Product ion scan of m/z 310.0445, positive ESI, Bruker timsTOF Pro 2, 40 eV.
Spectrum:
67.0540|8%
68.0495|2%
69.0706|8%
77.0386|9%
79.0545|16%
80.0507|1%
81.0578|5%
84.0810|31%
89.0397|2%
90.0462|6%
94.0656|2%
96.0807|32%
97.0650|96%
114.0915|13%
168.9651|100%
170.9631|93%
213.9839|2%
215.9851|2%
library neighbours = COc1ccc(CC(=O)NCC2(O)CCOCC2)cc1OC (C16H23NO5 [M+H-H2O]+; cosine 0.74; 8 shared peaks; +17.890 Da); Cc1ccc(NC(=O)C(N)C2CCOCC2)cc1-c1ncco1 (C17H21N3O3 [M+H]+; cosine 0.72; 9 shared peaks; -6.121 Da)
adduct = [M+H-H2O]+
neutral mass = 327.0470
formula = C14H18BrNO3
fragments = 168.9651 C7H6Br+, 97.0650 C6H9O+, 96.0807 C6H10N+, 84.0810 C5H10N+, 79.0545 C6H7+
smiles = O=C(Cc1ccc(Br)cc1)NCC1(O)CCOCC1
